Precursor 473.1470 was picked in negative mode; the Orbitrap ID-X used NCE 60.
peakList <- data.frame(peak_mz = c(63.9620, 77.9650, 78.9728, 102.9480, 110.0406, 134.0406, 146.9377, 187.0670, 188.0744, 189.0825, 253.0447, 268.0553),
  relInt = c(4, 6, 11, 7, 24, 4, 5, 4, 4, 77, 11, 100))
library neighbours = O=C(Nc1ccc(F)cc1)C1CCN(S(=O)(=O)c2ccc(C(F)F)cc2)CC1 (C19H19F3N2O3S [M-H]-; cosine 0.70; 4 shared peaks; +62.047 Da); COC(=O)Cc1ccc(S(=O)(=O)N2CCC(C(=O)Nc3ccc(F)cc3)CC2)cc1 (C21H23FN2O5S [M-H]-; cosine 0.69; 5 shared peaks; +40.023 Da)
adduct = [M-H]-
formula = C23H24F2N4O3S
fragments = 253.0447 C11H10FN2O2S-; 110.0406 C6H5FN-; 78.9728 HNO2S-
smiles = C1CN(S(=O)(=O)c2c(C)nn(-c3ccc(F)cc3)c2C)CCC1C(=O)Nc1ccccc1F
